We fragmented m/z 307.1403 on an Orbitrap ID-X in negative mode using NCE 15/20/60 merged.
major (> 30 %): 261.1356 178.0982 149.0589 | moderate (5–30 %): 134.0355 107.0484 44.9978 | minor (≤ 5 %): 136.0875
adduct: [M+HCOO]-
precursor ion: C14H19N4O4-
fragments: 261.1356 C13H17N4O2-; 178.0982 C9H12N3O-; 149.0589 C7H7N3O-
formula: C13H18N4O2
rdbe: 7
smiles: CCN(C(C)=O)c1ccc(NC(=O)NC2CC2)cn1
